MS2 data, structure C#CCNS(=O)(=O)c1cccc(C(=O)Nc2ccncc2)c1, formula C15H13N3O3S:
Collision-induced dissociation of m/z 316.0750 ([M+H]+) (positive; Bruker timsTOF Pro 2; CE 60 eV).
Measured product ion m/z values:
mz,intensity,formula
75.023,44,C6H3+
77.038,100,C6H5+
89.038,11,C7H5+
96.044,68,
102.047,14,
103.055,35,
105.034,31,C7H5O+
115.055,29,
